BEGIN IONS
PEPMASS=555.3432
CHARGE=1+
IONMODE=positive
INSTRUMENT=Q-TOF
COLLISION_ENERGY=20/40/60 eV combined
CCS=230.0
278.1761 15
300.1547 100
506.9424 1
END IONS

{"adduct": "[2M+H]+", "formula": "C16H23NO3", "fragments": "278.1761 C16H24NO3+"}
